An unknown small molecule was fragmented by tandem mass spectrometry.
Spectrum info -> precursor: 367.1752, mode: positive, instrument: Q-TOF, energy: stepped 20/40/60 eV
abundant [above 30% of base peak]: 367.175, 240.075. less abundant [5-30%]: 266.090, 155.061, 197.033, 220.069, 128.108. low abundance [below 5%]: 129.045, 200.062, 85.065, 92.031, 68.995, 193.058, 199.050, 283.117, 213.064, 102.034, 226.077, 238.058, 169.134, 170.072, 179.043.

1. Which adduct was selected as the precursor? [M+H]+
2. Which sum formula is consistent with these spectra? C18H21F3N4O
3. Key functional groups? tertiary amine; aniline nitrogen; benzene ring; piperazine; pyrimidine; trifluoromethyl
4. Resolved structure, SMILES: C(F)(F)(F)c1nc(N2CCN(CC3CCCO3)CC2)c2ccccc2n1
5. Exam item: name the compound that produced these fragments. 4-{4-[(oxolan-2-yl)methyl]piperazin-1-yl}-2-(trifluoromethyl)quinazoline
